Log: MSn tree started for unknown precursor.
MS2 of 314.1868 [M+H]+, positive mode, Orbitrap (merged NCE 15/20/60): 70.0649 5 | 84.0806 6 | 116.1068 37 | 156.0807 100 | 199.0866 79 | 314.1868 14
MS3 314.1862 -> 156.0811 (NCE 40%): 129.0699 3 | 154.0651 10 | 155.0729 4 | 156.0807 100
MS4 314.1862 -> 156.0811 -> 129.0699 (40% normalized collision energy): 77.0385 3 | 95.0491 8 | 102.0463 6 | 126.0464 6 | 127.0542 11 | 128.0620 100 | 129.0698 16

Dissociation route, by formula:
C18H24N3O2+ -(C7H14N2O2)-> C11H10N+ -(CHN)-> C10H9+
FORMULA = C18H23N3O2
SMILES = COC1CCN(C(=O)NCCc2cccc3cccnc23)CC1
